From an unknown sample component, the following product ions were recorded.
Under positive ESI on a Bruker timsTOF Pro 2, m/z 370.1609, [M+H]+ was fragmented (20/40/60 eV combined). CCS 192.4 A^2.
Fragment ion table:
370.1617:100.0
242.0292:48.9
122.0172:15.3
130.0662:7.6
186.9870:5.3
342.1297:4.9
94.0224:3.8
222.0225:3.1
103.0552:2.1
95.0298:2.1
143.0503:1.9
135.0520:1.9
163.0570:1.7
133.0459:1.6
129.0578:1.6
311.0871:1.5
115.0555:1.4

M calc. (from [M+H]+): 370.1609 - 1.0073 = 369.1536 Da
Only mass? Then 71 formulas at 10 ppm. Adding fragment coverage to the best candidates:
C17H22ClF2N5 +1.2 ppm, 100%
C10H24FN9OS2 +1.9 ppm, 97%
C15H21F2N7S -3.0 ppm, 100%
C17H24FN3O3S +3.7 ppm, 100%
C17H24FN3O3S or C17H22ClF2N5? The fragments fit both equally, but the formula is C17H24FN3O3S (+3.7 ppm, RDBE 7).
Proposed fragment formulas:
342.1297 C15H21FN3O3S+, loss of ethylene (C2H4)
242.0292 C10H9FNO3S+, loss of C7H16N2
222.0225 C10H8NO3S+, loss of C7H17FN2
186.9870 C7H4FO3S+, loss of C10H21N3
Putative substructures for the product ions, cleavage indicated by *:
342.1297 *CN(C(=O)c1ccc(F)c(S(=O)(=O)NC2CC2)c1)C1CCNC1
242.0292 *C(=O)c1ccc(F)c(S(=O)(=O)NC2CC2)c1
222.0225 *C(=O)c1ccc(*)c(S(=O)(=O)NC2CC2)c1
186.9870 *C(=O)c1ccc(F)c(S(*)(=O)=O)c1
Structure: C1NCCC1N(CCC)C(=O)c1ccc(F)c(S(=O)(=O)NC2CC2)c1 (C17H24FN3O3S).
